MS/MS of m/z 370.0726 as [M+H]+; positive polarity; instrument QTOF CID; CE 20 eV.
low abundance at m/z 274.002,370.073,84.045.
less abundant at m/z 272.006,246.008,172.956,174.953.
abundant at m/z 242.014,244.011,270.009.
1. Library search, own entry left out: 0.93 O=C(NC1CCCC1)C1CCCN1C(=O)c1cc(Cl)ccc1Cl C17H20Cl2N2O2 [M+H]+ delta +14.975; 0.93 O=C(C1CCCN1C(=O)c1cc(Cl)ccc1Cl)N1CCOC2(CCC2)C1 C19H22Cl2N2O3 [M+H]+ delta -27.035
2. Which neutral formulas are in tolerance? C17H12ClF4N3 (-0.7 ppm), C16H17Cl2N3O3 (+1.7 ppm), C12H18ClF2N5S2 (-1.9 ppm), C10H14F6N3O3P (-6.4 ppm), C9H22Cl2N3O6P (+8.1 ppm); 142 CHNOPSFCl formulas within 10 ppm
3. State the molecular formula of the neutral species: C16H17Cl2N3O3
4. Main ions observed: 270.009 C12H10Cl2NO2+, 242.014 C11H10Cl2NO+, 172.956 C7H3Cl2O+
5. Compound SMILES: C1CC(C(=O)NC2CNC(=O)C2)N(C(=O)c2cc(Cl)cc(Cl)c2)C1
